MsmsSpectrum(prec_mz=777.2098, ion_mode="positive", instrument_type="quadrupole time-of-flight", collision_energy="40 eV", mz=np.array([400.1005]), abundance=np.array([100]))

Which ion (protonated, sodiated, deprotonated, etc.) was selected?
[2M+Na]+
Give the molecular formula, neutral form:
C17H14F3N5O2
Any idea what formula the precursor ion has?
C34H28F6N10NaO4+
